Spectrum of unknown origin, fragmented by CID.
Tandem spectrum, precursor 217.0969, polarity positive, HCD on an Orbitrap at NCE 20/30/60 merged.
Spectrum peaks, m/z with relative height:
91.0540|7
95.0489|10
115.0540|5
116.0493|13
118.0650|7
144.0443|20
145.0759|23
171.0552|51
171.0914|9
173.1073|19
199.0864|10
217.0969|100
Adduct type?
[M+H]+
Enter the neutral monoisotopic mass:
216.0899
Which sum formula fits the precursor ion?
C12H13N2O2+
Elemental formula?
C12H12N2O2
Note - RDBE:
8
Structural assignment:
CCn1ncc(C(=O)O)c1-c1ccccc1
